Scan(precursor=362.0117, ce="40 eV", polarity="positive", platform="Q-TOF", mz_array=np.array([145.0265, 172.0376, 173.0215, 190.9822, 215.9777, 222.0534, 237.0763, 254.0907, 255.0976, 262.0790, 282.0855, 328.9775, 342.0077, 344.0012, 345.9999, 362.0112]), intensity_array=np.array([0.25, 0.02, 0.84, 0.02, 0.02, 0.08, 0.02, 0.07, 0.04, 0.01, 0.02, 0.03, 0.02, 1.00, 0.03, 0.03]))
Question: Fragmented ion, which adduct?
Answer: [M+H]+
Question: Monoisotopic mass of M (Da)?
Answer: 361.0038
Question: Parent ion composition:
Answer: C13H12BrF3N3O+
Question: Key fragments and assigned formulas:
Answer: 344.0012 C13H10BrF3N3+, 328.9775 C12H7BrF3N3+, 255.0976 C12H12F3N3+, 254.0907 C12H11F3N3+, 173.0215 C8H4F3O+, 145.0265 C7H4F3+
Question: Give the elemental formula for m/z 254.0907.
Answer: C12H11F3N3+
Question: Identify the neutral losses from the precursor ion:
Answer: H2O (water) to 344.0012
Question: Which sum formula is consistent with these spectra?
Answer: C13H11BrF3N3O
Question: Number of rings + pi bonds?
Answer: 8
Question: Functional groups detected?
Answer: amide; benzene ring; pyrazole; trifluoromethyl; aryl bromide
Question: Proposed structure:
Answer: CCc1n[nH]c(NC(=O)c2cccc(C(F)(F)F)c2)c1Br
